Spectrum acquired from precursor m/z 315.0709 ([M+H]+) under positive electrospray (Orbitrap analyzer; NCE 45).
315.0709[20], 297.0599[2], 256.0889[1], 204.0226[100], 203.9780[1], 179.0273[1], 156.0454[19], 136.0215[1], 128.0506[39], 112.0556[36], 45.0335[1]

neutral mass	314.0638
formula	C15H11FN4OS
precursor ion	C15H12FN4OS+
smiles	Cc1cc(C(=O)Nc2nc(-c3cccnc3)cs2)ncc1F
